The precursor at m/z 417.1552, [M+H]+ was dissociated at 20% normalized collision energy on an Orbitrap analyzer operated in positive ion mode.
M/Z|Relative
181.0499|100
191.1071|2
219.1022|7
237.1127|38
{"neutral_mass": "416.1471", "candidate_formulas": "C18H21ClN8O2 (+0.8 ppm), C18H29ClN4OS2 (+1.9 ppm), C22H24O8 (+1.9 ppm), C15H25Cl2F3N6 (+2.3 ppm), C13H26F5N2O5P (-4.9 ppm); 86 CHNOPSFCl formulas within 5 ppm", "formula": "C22H24O8", "fragments": "237.1127 C13H17O4+; 219.1022 C13H15O3+; 181.0499 C9H9O4+", "smiles": "CC=CC1=CC2=C(CO1)C(=O)C(C)(O)C(OC(=O)c1c(O)cc(OC)c(O)c1C)C2"}
